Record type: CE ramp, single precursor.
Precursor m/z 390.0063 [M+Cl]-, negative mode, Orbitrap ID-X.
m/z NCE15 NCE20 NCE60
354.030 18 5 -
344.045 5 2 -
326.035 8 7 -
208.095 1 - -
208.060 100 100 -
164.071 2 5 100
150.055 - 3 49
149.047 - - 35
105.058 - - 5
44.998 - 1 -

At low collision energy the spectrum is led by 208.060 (C10H10NO4-); at high energy, 164.071 (C9H10NO2-) takes over.
{"fragments": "354.030 C16H14Cl2NO4-; 208.060 C10H10NO4-; 164.071 C9H10NO2-; 150.055 C8H8NO2-; 149.047 C8H7NO2-", "formula": "C16H15Cl2NO4", "smiles": "CC1=C(C(=O)OC)C(c2cccc(Cl)c2Cl)C(C(=O)O)=C(C)N1"}
